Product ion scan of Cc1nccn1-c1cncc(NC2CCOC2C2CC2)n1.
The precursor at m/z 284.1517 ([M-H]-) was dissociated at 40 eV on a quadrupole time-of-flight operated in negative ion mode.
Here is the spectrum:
Abundant: 81.0465 [C4H5N2-],174.0789 [C8H8N5-]
Less abundant: 106.0413 [C5H4N3-],159.0677 [C8H7N4-],173.0800,200.0933 [C10H10N5-],201.1154 [C11H13N4-],254.1426 [C14H16N5-],256.1211 [C13H14N5O-],284.1526 [C15H18N5O-]
Low abundance: 92.0259 [C4H2N3-],132.0566 [C7H6N3-],146.0587,147.0669 [C7H7N4-],175.0619,187.0996 [C10H11N4-],198.0797 [C10H8N5-],214.1089 [C11H12N5-],215.0827 [C10H9N5O-],238.1108 [C13H12N5-]
Collision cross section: 169.3
